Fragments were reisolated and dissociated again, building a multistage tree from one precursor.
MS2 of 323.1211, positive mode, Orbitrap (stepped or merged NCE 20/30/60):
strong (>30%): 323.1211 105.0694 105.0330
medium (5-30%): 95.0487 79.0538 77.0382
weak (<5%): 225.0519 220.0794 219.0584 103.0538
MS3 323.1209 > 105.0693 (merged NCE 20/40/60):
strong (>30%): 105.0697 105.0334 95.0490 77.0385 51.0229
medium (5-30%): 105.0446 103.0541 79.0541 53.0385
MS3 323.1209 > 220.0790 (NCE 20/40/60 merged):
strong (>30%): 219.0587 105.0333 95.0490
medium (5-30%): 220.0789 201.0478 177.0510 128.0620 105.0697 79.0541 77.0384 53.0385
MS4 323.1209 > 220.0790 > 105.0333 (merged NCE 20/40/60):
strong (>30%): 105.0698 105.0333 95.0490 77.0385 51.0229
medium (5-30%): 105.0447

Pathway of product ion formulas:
C19H19N2OS+ -(C11H10N2OS)-> C8H9+
What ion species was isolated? [M+H]+. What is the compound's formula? C19H18N2OS. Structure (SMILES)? c1sc(=NC(=O)c2ccccc2)n(CCc2ccccc2)c1C.
